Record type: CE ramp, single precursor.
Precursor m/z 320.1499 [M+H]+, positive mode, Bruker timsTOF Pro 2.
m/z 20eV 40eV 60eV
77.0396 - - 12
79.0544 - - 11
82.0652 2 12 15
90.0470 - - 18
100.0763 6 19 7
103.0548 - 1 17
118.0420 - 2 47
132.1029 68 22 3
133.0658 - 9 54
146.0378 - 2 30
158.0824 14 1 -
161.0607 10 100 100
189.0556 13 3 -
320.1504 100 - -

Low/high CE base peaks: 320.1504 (C17H22NO5+) / 161.0607 (C10H9O2+).
{"formula": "C17H21NO5", "smiles": "COc1ccc2c(CC(=O)N3CC(OC)CC3CO)coc2c1"}
